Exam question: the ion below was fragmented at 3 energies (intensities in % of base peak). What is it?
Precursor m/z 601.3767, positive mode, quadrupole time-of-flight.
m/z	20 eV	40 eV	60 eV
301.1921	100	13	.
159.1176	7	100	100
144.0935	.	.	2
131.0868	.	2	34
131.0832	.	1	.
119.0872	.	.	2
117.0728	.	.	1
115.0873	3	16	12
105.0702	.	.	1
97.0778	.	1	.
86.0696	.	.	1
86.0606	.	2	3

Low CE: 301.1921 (C18H25N2O2+) most intense. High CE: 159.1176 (C12H15+) most intense.
Ionized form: [2M+H]+. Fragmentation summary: 301.1921 C18H25N2O2+; 159.1176 C12H15+; 131.0868 C10H11+; 115.0873 C5H11N2O+. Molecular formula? C18H24N2O2. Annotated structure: Cc1cc(C)cc(C2(C(=O)N3CCNC(=O)CC3)CCC2)c1.
